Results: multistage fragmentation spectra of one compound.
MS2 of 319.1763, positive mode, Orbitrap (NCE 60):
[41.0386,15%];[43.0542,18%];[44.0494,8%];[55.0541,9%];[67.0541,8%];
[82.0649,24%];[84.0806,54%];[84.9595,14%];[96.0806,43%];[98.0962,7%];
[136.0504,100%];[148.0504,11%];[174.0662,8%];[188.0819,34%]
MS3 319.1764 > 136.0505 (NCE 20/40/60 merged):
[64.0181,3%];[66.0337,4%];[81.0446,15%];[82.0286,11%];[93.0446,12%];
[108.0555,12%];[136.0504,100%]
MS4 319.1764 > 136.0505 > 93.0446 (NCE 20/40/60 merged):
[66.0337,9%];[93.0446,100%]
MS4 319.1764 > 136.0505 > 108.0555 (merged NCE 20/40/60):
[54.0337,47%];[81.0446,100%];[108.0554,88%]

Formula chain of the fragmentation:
C16H23N4O3+ -(C10H17NO2)-> C6H6N3O+ -(CHNO)-> C5H5N2+
C16H23N4O3+ -(C10H17NO2)-> C6H6N3O+ -(CO)-> C5H6N3+
Q: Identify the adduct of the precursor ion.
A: [M+H]+
Q: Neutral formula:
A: C16H22N4O3
Q: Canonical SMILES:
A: CCCOCC(=O)N1CCC(n2c(=O)[nH]c3cccnc32)CC1
